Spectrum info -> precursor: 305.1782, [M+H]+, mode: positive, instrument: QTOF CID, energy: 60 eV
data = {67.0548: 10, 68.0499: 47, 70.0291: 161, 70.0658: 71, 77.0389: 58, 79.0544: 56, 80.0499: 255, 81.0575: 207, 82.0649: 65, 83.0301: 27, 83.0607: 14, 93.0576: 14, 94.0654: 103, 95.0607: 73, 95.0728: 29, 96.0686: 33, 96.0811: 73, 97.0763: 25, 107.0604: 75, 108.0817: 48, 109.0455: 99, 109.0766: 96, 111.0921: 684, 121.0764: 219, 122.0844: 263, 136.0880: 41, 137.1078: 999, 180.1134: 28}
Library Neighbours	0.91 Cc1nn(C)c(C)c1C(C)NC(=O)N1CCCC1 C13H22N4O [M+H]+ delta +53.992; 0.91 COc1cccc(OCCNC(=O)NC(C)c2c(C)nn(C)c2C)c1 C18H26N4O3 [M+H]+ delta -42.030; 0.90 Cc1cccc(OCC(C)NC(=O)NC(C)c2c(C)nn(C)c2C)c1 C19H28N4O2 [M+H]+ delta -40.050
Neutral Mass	304.1699
Candidate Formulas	C13H22F2N4O2 (-0.5 ppm), C18H25ClN2 (+1.0 ppm), C16H21FN4O (+3.2 ppm), C16H24N4S (-4.1 ppm), C9H18F2N10 (+8.3 ppm); 17 CHNOPSFCl formulas within 10 ppm
Formula	C16H21FN4O
Diagnostic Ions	109.0455 = fluorobenzyl; 77.0389 = phenyl
Smiles	Cc1nn(C)c(C)c1C(C)NC(=O)NCc1cccc(F)c1
